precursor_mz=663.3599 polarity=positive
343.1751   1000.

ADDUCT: [2M+Na]+
FORMULA: C16H24N4O3
INSTRUMENT: Bruker timsTOF Pro 2
COLLISION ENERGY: stepped 20/40/60 eV
CCS: 282.3
